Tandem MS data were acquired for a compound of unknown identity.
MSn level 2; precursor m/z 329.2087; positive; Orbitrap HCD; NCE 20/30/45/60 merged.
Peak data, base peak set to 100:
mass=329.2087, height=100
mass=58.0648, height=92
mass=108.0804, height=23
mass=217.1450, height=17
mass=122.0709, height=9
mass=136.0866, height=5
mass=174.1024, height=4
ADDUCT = [M+H]+
FORMULA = C17H24N6O
SMILES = Cc1ccc(N2CC3CN(Cc4nc(C(C)C)no4)CC3C2)nn1
